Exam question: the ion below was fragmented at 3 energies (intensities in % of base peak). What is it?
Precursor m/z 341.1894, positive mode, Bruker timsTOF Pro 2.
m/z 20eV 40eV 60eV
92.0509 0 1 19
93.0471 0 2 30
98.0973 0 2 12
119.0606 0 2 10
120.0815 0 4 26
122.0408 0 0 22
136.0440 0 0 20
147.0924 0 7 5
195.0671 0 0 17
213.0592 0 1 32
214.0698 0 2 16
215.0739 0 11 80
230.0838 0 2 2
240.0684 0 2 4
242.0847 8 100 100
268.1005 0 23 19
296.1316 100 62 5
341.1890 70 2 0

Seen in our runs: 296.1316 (C16H15FN5+) tops the low-energy scan, 242.0847 (C12H9FN5+) tops the high-energy scan.
Q: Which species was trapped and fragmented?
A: [M+H]+
Q: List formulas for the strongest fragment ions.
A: 296.1316 C16H15FN5+, 268.1005 C14H11FN5+, 242.0847 C12H9FN5+, 215.0739 C11H8FN4+, 213.0592 C11H6FN4+, 195.0671 C11H7N4+, 98.0973 C6H12N+, 92.0509 C6H6N+
Q: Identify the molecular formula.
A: C18H21FN6
Q: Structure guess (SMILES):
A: C1CCC(N(C)C)CN1c1ccc2nnc(-c3ccccc3F)n2n1
